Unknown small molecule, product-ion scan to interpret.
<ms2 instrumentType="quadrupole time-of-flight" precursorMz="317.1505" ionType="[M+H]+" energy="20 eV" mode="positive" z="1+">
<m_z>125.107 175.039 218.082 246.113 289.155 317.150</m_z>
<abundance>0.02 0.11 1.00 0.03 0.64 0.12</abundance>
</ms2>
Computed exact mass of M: 316.1423. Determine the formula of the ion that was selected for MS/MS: C17H21N2O4+. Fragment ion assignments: 289.155 C16H21N2O3+, 218.082 C12H12NO3+, 175.039 C10H7O3+. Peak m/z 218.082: C12H12NO3+. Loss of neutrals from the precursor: CO (carbon monoxide) to 289.155. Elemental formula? C17H20N2O4. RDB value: 9. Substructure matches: amide; lactam; methoxy; benzene ring; piperazine; furan. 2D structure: CCCC1C(=O)NCCN1C(=O)c1cc2cccc(OC)c2o1.
